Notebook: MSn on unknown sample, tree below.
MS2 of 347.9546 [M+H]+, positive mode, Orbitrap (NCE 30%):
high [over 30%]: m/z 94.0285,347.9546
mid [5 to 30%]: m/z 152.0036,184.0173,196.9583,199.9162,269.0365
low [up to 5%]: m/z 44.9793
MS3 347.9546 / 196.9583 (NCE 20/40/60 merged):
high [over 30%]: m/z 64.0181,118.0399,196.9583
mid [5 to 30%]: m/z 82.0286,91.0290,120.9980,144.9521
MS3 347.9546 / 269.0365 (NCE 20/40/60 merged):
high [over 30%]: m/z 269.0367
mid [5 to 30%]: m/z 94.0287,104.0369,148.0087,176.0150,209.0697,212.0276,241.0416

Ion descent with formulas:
C12H7BrN5OS+, minus Br gives C12H7N5OS+
Q: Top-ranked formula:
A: C12H6BrN5OS
Q: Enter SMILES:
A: c1c(Br)cncc1-c1nn2c(-c3ccco3)nnc2s1
